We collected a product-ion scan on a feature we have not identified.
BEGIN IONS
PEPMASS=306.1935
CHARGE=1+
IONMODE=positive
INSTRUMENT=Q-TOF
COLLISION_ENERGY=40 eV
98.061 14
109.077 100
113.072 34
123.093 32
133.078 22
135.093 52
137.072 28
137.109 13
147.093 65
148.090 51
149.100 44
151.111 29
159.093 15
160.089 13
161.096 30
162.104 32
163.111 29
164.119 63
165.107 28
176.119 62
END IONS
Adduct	[M+H]+
Neutral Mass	305.1852
Precursor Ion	C15H24N5O2+
Fragments	164.119 C9H14N3+, 147.093 C9H11N2+, 109.077 C6H9N2+
Formula	C15H23N5O2
Rdbe	7
Groups	secondary amine, pyrazole
Smiles	C(NC1CCOC1c1cnn(C)c1C)c1nnc(C(C)C)o1
